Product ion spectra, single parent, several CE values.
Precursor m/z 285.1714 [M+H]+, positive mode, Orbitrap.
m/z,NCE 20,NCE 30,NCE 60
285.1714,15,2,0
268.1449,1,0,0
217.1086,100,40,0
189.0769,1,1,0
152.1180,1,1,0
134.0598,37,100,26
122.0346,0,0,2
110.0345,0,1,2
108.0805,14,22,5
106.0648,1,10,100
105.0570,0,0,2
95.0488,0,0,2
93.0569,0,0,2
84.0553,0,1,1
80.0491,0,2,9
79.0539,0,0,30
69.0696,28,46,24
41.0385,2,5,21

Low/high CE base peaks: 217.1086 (C11H13N4O+) / 106.0648 (C7H8N+).
Interpreted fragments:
217.1086 C11H13N4O+, 134.0598 C8H8NO+, 108.0805 C7H10N+, 106.0648 C7H8N+, 69.0696 C5H9+, 41.0385 C3H5+
Formula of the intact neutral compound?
C16H20N4O
Enter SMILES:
CC(C1CC1)n1cc(NC(=O)c2cc[nH]c2C2CC2)cn1
